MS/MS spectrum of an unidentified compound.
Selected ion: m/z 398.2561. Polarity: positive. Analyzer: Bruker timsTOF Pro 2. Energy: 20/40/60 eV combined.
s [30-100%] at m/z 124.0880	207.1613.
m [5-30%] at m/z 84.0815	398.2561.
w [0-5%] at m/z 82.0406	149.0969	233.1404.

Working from [M+H]+: M = 398.2561 - 1.0073 = 397.2488 Da.
10 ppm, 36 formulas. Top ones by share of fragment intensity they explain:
C19H32FN5O3 -0.2 ppm, 100%
C20H36N3O3P -1.5 ppm, 100%
C22H31N5O2 +2.6 ppm, 100%
C17H32ClN9 +4.8 ppm, 100%
C21H35NO6 +6.0 ppm, 100%
C22H31N5O2 and C17H32ClN9 tie on the fragments. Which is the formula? C22H31N5O2 (+2.6 ppm, RDBE 10).
Product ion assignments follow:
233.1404 C12H17N4O+, loss of C10H15NO
207.1613 C11H19N4+, loss of C11H13NO2
124.0880 C6H10N3+, loss of C16H22N2O2
84.0815 C5H10N+, loss of C17H22N4O2; tetrahydropyridinium (piperidine type)
Matched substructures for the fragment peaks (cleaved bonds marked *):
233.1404 *C(=O)N1CCCCC1c1nnc2n1CCCC2
207.1613 *N1CCCCC1c1nnc2n1CCCC2
124.0880 *c1nnc2n1CCCC2
84.0815 *C1CCCCN1*
The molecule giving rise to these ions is COc1ccc(C)cc1CCNC(=O)N1CCCCC1c1nnc2n1CCCC2 (C22H31N5O2).
Positional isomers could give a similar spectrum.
